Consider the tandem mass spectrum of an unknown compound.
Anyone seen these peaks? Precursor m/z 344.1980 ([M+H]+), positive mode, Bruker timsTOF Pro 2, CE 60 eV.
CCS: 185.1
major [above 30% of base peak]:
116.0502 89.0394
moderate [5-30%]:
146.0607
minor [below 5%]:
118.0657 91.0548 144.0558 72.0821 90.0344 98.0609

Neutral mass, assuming [M+H]+: 344.1980 - 1.0073 = 343.1907 Da.
With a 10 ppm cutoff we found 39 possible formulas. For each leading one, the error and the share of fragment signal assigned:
C12H25N9OS +1.3 ppm, 98%
C19H25N3O3 +3.3 ppm, 100%
C17H22FN7 -3.9 ppm, 100%
C19H25F4N -4.6 ppm, 99%
C24H25NO -8.4 ppm, 100%
Both C19H25N3O3 and C17H22FN7 account for the product ions equally. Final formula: C19H25N3O3 (+3.3 ppm, RDBE 9).
Fragment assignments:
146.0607 C9H8NO+, loss of C10H18N2O2
118.0657 C8H8N+, loss of C11H18N2O3
116.0502 C8H6N+, loss of C11H20N2O3
91.0548 C7H7+, loss of C12H19N3O3; benzyl/tropylium
89.0394 C7H5+, loss of C12H21N3O3
Interpreted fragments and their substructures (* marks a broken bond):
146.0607 *Cc1cc(C#N)ccc1OC
118.0657 *Cc1cc(C#N)ccc1*
116.0502 *Cc1cc(C#N)ccc1*
Confirmed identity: 3-{[3-hydroxy-3-(pyrrolidine-1-carbonyl)piperidin-1-yl]methyl}-4-methoxybenzonitrile, C19H25N3O3, COc1ccc(C#N)cc1CN1CCCC(O)(C(=O)N2CCCC2)C1
